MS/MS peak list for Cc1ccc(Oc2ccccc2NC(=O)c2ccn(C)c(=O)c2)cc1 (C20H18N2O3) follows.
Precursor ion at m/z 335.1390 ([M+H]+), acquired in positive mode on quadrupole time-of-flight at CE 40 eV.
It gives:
78.0345	16	C5H4N+
80.0502	76	C5H6N+
108.0449	91	C6H6NO+
136.0400	100	C7H6NO2+
186.1033	6
198.0919	2	C13H12NO+
199.0967	13
213.0659	2	C12H9N2O2+
227.0818	8	C13H11N2O2+
229.0982	3	C13H13N2O2+
317.1290	3	C20H17N2O2+
